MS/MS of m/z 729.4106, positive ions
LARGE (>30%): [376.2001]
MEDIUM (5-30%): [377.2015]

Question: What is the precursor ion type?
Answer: [2M+Na]+
Question: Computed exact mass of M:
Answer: 353.2103
Question: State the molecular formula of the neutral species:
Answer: C21H27N3O2
Question: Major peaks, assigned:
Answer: 376.2001 C21H27N3NaO2+
Question: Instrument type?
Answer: Bruker timsTOF Pro 2
Question: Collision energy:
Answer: stepped 20/40/60 eV
Question: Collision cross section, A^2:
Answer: 255.3
